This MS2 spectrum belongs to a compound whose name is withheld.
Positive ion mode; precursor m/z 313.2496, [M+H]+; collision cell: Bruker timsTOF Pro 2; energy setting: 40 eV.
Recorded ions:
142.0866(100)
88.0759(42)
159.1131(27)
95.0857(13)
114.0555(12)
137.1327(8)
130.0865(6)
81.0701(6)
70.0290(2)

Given [M+H]+, one obtains M = 313.2496 - 1.0073 = 312.2423 Da.
There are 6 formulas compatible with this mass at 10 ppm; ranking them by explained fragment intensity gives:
C17H32N2O3 +3.3 ppm, 100%
C10H29FN8O2 +8.2 ppm, 20%
C12H30F2N6O -8.3 ppm, 20%
C15H29FN6 -4.6 ppm, 13%
C22H32O -9.6 ppm, 13%
Selected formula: C17H32N2O3 (error +3.3 ppm, RDBE 3).
Reading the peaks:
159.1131 C7H15N2O2+, loss of C10H18O
142.0866 C7H12NO2+, loss of C10H21NO
114.0555 C5H8NO2+, loss of C12H25NO
95.0857 C7H11+, loss of C10H22N2O3
88.0759 C4H10NO+, loss of C13H23NO2
Substructure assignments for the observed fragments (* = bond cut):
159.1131 *NCCC(=O)N1CCOCC1
142.0866 *CCC(=O)N1CCOCC1
114.0555 *C(=O)N1CCOCC1
88.0759 *N1CCOCC1
Formula C17H32N2O3 - structure C1C(C)(C)CC(C)CC1(CO)NCCC(=O)N1CCOCC1.
